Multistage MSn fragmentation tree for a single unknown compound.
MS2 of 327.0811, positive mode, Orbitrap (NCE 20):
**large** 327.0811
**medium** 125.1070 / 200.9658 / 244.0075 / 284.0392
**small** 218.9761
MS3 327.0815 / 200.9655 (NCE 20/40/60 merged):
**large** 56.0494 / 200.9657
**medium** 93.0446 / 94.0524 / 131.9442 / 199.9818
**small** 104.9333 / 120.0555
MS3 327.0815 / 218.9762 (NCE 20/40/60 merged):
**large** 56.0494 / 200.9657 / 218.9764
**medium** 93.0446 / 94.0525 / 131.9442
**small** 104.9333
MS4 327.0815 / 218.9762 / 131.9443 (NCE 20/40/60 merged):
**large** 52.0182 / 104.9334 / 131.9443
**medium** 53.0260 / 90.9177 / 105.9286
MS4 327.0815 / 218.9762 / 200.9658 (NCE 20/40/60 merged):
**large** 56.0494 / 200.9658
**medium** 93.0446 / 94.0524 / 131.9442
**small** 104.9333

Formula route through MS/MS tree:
C13H20BrN4O+, minus C7H14N2 gives C6H6BrN2O+
ADDUCT: [M+H]+
FORMULA: C13H19BrN4O
SMILES: Cc1c(Br)c(C(=O)N2CCN3CCCC3C2)nn1C
